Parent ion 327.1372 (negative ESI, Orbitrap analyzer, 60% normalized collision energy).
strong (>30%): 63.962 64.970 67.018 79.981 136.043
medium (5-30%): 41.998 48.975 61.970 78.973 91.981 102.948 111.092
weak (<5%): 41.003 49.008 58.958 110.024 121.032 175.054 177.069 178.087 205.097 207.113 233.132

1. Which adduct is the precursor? [M-H]-
2. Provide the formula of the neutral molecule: C15H24N2O4S
3. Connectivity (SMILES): O=S(=O)(CCCC)NCC1CCN(C(=O)c2ccoc2)CC1
